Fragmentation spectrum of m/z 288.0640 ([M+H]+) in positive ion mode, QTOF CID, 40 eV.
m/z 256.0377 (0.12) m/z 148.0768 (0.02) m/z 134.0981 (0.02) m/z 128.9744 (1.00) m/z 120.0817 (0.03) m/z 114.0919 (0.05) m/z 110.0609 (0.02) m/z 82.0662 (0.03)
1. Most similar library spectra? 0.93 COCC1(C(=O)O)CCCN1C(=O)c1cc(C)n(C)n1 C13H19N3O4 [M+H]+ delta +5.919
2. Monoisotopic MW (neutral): 287.0561
3. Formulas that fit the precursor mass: C12H14ClNO5 (+2.3 ppm), C10H10FN3O6 (+4.7 ppm), C13H12F3NOS (-8.5 ppm); 45 CHNOPSFCl formulas within 10 ppm
4. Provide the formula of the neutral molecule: C12H14ClNO5
5. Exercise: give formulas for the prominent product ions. 256.0377 C11H11ClNO4+; 128.9744 C5H2ClO2+; 114.0919 C6H12NO+
6. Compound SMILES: C(=O)(O)C1(COC)CCCN1C(=O)c1ccc(Cl)o1
